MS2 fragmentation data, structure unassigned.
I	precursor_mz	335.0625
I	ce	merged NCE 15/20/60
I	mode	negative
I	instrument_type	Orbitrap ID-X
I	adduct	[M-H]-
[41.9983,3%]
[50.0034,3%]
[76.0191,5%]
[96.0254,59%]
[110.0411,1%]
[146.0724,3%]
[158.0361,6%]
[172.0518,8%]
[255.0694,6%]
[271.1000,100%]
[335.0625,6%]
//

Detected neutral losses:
O2S (sulfur dioxide) to 271.1000
What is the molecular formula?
C14H13FN4O3S
Structure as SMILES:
CN1c2ccc(NC(=O)c3cncc(F)c3)cc2N(C)S1(=O)=O
